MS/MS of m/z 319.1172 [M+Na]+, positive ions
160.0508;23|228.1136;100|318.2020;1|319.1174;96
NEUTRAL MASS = 296.1273
CANDIDATE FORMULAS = C16H16N4O2 (+2.2 ppm), C9H13FN10O (+7.4 ppm), C13H22F2O3S (+7.5 ppm), C12H22ClFN2O3 (-7.8 ppm); 28 CHNOPSFCl formulas within 10 ppm
FORMULA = C16H16N4O2
FRAGMENTS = 228.1136 C13H14N3O+; 160.0508 C8H6N3O+
SMILES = C1CCC(n2c(NC(=O)c3ccon3)nc3ccccc32)C1
INSTRUMENT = Bruker timsTOF Pro 2
COLLISION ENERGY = 20 eV
CCS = 182.9
